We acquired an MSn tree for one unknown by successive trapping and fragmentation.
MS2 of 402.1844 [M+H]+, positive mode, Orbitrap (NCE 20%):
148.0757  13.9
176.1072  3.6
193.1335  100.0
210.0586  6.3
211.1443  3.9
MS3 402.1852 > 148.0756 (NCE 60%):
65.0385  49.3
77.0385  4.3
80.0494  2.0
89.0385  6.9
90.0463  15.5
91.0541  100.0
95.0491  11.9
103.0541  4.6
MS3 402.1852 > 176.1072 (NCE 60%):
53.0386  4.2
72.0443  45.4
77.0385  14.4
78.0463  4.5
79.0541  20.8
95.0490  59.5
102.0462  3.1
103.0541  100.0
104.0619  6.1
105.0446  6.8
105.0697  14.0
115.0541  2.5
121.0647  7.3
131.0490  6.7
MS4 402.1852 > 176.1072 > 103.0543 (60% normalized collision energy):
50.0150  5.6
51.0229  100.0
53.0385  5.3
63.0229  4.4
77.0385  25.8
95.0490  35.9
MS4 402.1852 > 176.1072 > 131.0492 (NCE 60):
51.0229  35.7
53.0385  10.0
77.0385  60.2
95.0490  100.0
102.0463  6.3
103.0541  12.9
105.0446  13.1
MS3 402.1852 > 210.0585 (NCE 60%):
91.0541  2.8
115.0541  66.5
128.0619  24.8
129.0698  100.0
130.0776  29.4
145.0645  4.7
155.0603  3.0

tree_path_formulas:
C21H28N3O3S+ -(C12H18N2O2S)-> C9H10NO+
C21H28N3O3S+ -(C10H14N2O2S)-> C11H14NO+ -(C3H7NO)-> C8H7+
C21H28N3O3S+ -(C10H14N2O2S)-> C11H14NO+ -(C2H7N)-> C9H7O+
C21H28N3O3S+ -(C11H16N2O)-> C10H12NO2S+
FORMULA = C21H27N3O3S
SMILES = c1(C(=O)N(C)C)cccc(CCNC2CCCc3ccc(S(N)(=O)=O)cc32)c1
